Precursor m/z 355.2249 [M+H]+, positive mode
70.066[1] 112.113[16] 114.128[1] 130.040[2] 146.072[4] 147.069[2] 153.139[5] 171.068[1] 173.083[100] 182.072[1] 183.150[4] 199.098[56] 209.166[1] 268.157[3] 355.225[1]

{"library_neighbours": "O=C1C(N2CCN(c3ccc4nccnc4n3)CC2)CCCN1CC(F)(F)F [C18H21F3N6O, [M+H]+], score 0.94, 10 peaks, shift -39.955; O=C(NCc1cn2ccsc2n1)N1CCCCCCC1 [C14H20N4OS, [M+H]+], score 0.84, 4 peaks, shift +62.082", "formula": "C19H26N6O", "smiles": "CC(C)N1CCCC(N2CCN(c3ccc4nccnc4n3)CC2)C1=O", "instrument": "Bruker timsTOF Pro 2", "collision_energy": "40 eV", "ccs": "189.6"}
